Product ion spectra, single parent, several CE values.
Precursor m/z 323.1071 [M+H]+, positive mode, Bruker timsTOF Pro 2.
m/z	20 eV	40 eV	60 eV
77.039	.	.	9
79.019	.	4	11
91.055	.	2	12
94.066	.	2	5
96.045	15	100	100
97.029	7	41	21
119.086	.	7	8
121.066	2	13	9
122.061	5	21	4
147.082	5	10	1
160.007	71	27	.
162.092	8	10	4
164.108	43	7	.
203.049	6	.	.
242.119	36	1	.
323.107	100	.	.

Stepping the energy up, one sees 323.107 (C15H19N2O4S+) lose its lead to 96.045 (C5H6NO+).
1. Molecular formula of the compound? C15H18N2O4S
2. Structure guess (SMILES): Cc1ccc2c(c1)CN(Cc1ccc(S(N)(=O)=O)o1)CCO2
